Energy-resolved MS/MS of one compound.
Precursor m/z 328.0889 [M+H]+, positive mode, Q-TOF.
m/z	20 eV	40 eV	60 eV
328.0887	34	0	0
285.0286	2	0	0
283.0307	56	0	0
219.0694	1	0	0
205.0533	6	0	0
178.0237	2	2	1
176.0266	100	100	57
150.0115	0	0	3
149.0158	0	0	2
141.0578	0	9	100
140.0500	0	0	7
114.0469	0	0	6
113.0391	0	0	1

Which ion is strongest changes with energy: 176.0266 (C10H7ClN+) at the low end, 141.0578 (C10H7N+) at the high end.
1. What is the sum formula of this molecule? C14H18ClN3O2S
2. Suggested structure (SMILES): CN(C)S(=O)(=O)CCNCc1ccc(Cl)c2cccnc12
